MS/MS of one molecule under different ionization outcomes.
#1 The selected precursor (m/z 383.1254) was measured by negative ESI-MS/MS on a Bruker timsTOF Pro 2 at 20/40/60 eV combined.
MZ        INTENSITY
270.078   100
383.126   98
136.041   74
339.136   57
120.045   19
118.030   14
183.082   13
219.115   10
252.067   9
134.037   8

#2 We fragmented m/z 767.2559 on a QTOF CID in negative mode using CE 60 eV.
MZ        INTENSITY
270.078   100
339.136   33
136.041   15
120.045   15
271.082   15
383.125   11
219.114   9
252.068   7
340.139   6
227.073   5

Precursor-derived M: 384.1327 from 383.1254 as [M-H]-; 384.1316 from 767.2559 as [2M-H]-.
Chemical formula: C20H20N2O6
Which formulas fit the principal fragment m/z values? from the [M-H]- precursor, 339.136 C19H19N2O4-, 183.082 C13H11O-, 136.041 C7H6NO2-, 120.045 C7H6NO-, 118.030 C7H4NO-
Annotation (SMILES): NC(=O)c1ccccc1OCc1cccc(C(=O)N2CCOCC2C(=O)O)c1
